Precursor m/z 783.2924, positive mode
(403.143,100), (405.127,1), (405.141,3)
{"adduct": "[2M+Na]+", "formula": "C17H24N4O4S", "instrument": "Bruker timsTOF Pro 2", "collision_energy": "stepped 20/40/60 eV", "ccs": "275.0"}
